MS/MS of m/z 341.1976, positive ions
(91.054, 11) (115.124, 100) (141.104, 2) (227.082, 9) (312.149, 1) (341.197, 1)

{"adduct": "[M+H]+", "candidate_formulas": "C19H24N4O2 (+1.2 ppm), C15H32O6S (-4.8 ppm), C12H21FN10O (+5.7 ppm); 38 CHNOPSFCl formulas within 10 ppm", "formula": "C19H24N4O2", "fragments": "227.082 C13H11N2O2+; 115.124 C6H15N2+; 91.054 C7H7+", "diagnostic_ions": "91.054 = benzyl/tropylium", "smiles": "CN1CCCN(C(=O)Nc2ccnc(OCc3ccccc3)c2)CC1", "name": "N-[2-(benzyloxy)pyridin-4-yl]-4-methyl-1,4-diazepane-1-carboxamide", "instrument": "Bruker timsTOF Pro 2", "collision_energy": "20 eV", "ccs": "262.5"}
